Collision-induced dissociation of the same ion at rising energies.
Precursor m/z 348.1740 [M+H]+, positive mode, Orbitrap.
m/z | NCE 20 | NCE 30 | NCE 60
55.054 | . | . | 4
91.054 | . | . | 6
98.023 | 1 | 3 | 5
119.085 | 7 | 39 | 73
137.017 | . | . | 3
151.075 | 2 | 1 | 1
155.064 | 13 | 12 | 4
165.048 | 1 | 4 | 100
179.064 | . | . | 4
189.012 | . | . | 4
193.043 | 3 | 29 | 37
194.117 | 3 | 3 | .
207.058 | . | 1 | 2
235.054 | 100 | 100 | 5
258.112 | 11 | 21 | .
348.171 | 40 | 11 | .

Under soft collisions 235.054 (C11H11N2O2S+) leads; under hard collisions 165.048 (C8H9N2S+) leads.
Q: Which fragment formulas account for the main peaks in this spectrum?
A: 235.054 C11H11N2O2S+; 193.043 C9H9N2OS+; 165.048 C8H9N2S+; 155.064 C7H11N2S+
Q: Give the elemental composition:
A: C18H25N3O2S
Q: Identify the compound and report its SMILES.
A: CCN1C(=O)C(CC(=O)NC2CCCCCC2)Sc2ncccc21
Q: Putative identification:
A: N-CYCLOHEPTYL-2-{1-ETHYL-2-OXO-1H,2H,3H-PYRIDO[2,3-B][1,4]THIAZIN-3-YL}ACETAMIDE
